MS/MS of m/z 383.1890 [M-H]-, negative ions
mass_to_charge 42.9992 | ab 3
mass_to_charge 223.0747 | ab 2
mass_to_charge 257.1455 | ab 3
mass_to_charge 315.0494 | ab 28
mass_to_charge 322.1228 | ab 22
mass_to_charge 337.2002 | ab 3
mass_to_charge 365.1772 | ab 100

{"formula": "C19H25BN4O4", "class": "Amino acids, peptides, and analogues", "name": "Bortezomib", "smiles": "CC(C)CC(NC(=O)C(Cc1ccccc1)NC(=O)c1cnccn1)B(O)O", "instrument": "Orbitrap ID-X", "collision_energy": "NCE 20"}
